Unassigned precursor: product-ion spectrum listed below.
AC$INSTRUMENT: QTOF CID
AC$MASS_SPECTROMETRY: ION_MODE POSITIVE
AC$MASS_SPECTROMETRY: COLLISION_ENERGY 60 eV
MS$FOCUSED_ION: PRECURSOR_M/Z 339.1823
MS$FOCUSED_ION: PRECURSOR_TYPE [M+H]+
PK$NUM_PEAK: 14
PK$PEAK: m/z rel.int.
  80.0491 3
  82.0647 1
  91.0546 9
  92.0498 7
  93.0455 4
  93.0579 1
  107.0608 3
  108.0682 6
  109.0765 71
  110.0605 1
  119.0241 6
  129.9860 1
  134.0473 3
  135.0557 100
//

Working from [M+H]+: M = 339.1823 - 1.0073 = 338.1750 Da.
38 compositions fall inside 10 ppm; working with C19H22N4O2 (+2.2 ppm; RDBE 11).
Diagnostic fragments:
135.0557 C7H7N2O+, loss of C12H16N2O
119.0241 C6H3N2O+, loss of C13H20N2O
109.0765 C6H9N2+, loss of C13H14N2O2
108.0682 C6H8N2+, loss of C13H15N2O2
93.0455 C5H5N2+, loss of C14H18N2O2
92.0498 C6H6N+, loss of C13H17N3O2
91.0546 C7H7+, loss of C12H16N4O2; benzyl/tropylium
Parts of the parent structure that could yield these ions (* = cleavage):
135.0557 *C(=O)Nc1ccnc(C)c1
119.0241 *C(=O)Nc1ccnc(*)c1
109.0765 *Nc1ccnc(C)c1
108.0682 *Nc1ccnc(C)c1
Note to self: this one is Cc1cc(NC(=O)NCC2CC(=O)N(Cc3ccccc3)C2)ccn1, C19H22N4O2.
